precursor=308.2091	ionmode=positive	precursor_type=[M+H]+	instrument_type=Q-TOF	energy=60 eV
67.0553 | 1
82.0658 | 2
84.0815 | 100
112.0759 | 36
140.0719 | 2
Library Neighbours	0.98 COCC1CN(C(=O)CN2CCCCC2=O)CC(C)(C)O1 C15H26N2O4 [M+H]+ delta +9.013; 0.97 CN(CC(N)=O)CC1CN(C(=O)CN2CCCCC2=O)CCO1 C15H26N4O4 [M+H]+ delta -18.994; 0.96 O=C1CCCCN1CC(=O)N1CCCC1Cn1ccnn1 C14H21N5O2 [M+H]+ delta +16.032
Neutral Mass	307.2008
Formula	C15H25N5O2
Groups	amide, lactam, tertiary amine, pyrazole
Smiles	CN(C)C(CNC(=O)CN1CCCCC1=O)c1cnn(C)c1
Name	N-[2-(dimethylamino)-2-(1-methyl-1H-pyrazol-4-yl)ethyl]-2-(2-oxopiperidin-1-yl)acetamide
